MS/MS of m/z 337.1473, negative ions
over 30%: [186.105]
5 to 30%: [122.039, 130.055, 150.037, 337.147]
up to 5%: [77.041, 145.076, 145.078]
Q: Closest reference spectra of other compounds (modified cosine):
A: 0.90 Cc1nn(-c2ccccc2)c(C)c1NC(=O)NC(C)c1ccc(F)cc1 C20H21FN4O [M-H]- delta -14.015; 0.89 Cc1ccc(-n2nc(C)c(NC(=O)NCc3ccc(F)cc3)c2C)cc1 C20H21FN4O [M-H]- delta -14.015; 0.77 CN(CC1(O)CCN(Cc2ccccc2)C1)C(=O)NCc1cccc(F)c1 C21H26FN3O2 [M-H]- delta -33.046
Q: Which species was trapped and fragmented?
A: [M-H]-
Q: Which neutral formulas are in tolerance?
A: C19H19FN4O (+0.8 ppm), C12H27N4O3PS (+1.3 ppm), C16H20F2N4O2 (-2.5 ppm), C11H26N6O2S2 (-3.8 ppm); 49 CHNOPSFCl formulas within 10 ppm
Q: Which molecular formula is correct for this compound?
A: C19H19FN4O
Q: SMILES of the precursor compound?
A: Cc1nn(-c2ccccc2)c(C)c1NC(=O)NCc1ccc(F)cc1
Q: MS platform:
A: Bruker timsTOF Pro 2
Q: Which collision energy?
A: 20 eV
Q: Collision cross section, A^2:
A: 189.0
